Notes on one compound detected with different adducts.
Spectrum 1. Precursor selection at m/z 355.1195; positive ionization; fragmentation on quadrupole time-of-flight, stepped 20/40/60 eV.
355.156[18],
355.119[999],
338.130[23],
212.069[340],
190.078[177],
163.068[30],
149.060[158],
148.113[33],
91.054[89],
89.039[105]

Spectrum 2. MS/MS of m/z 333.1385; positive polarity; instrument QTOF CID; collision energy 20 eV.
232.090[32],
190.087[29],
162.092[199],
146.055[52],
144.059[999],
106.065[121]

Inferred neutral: 332.1303 from 355.1195 as [M+Na]+, 332.1312 from 333.1385 as [M+H]+
{"formula": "C16H20N4O2S", "fragments": "from the [M+Na]+ precursor, 212.069 C11H11NNaO2+, 148.113 C10H14N+, 91.054 C7H7+, 89.039 C7H5+", "smiles": "CCC(=O)NC(C(=O)Nc1nnc(C(C)C)s1)c1ccccc1"}
